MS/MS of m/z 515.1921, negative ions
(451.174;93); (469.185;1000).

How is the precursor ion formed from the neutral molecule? [M+HCOO]-. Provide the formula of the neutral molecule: C26H30O8. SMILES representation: CCCCCc1cc2cc(O)cc(Oc3c(O)cc(O)c(C(=O)O)c3CCCCC)c2c(=O)o1. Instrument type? Orbitrap ID-X. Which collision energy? stepped or merged NCE 15/20.
